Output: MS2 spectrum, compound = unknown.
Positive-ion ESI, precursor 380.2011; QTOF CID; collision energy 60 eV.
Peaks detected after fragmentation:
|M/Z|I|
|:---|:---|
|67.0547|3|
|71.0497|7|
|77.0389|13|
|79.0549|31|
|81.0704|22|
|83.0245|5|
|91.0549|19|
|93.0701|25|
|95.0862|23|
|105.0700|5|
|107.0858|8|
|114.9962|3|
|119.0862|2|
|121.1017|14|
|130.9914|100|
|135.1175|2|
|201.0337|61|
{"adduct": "[M+H]+", "formula": "C19H29N3O3S", "smiles": "O=S(=O)(c1cnn(C2CCOC2)c1)N1CCCC1CC1CC2CCC1C2", "name": "4-{[2-({bicyclo[2.2.1]heptan-2-yl}methyl)pyrrolidin-1-yl]sulfonyl}-1-(oxolan-3-yl)-1H-pyrazole"}
